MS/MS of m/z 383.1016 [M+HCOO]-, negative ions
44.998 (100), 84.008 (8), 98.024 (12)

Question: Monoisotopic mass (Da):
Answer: 338.1033
Question: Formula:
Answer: C16H19ClN2O4
Question: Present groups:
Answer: amide; imide; methoxy; benzene ring; aryl chloride
Question: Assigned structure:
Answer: COC(C)(CNC(=O)CN1C(=O)CCC1=O)c1cccc(Cl)c1
Question: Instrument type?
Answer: Orbitrap ID-X
Question: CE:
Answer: NCE 60
